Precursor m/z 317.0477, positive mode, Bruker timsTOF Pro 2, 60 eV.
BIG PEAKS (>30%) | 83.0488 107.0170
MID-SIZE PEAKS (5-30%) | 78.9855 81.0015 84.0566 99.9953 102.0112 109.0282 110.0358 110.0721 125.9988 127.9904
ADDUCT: [M+H]+
NEUTRAL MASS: 316.0397
FORMULA: C11H13ClN4O3S
FRAGMENTS: 127.9904 C5H3ClNO+, 110.0721 C5H8N3+, 107.0170 C3H7O2S+, 102.0112 C4H5ClN+, 99.9953 C4H3ClN+, 84.0566 C3H6N3+, 81.0015 CH5O2S+, 78.9855 CH3O2S+
GROUPS: amide; sulfone; pyrazole; aryl chloride
SMILES: CS(=O)(=O)CCn1ccc(NC(=O)c2cc(Cl)c[nH]2)n1
NAME: 4-chloro-N-[1-(2-methanesulfonylethyl)-1H-pyrazol-3-yl]-1H-pyrrole-2-carboxamide
